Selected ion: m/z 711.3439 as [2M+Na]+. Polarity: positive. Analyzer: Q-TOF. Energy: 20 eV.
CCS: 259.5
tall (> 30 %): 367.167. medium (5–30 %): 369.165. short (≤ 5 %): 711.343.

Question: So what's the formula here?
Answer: C16H28N2O4S
